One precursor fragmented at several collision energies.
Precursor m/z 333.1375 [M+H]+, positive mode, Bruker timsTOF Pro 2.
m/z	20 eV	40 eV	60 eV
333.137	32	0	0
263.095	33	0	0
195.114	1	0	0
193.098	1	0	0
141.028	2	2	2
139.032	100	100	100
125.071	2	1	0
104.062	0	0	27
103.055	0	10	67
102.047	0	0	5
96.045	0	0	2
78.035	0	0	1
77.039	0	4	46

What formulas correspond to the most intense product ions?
263.095 C14H16ClN2O+; 139.032 C8H8Cl+; 104.062 C8H8+; 103.055 C8H7+; 77.039 C6H5+
What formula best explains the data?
C18H21ClN2O2
Deduced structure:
Cc1ccc(CNCc2ccnc(OC3CCOC3)c2)cc1Cl
